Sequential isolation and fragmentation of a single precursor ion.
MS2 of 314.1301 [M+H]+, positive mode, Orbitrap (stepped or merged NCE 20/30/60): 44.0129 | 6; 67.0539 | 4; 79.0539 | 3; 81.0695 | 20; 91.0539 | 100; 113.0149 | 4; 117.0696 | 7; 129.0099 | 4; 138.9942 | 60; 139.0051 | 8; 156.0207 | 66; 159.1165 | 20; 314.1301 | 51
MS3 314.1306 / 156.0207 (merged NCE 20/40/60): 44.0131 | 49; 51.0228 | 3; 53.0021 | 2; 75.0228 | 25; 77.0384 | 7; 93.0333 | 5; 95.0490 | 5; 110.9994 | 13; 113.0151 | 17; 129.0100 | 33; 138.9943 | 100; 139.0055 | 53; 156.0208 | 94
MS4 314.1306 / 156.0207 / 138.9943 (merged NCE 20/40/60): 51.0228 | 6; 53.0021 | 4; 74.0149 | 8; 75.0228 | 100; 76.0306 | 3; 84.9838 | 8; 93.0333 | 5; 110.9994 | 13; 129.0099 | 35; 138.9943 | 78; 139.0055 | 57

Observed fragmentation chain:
C19H21ClNO+, minus C12H14 gives C7H7ClNO+, minus H3N gives C7H4ClO+
- What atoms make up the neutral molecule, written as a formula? C19H20ClNO
- Exam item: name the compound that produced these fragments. 4-chloro-N-[(1-phenylcyclopentyl)methyl]benzamide
- Structure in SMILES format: O=C(NCC1(c2ccccc2)CCCC1)c1ccc(Cl)cc1
